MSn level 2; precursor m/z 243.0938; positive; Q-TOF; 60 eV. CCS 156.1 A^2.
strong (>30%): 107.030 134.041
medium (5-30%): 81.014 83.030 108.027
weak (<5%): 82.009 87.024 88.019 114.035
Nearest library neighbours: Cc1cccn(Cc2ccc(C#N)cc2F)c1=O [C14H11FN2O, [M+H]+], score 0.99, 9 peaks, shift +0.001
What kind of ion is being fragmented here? [M+H]+
So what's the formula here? C14H11FN2O
Key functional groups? nitrile; benzene ring; pyridine; aryl fluoride
Molecular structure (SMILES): Cc1ccn(Cc2ccc(C#N)cc2F)c(=O)c1
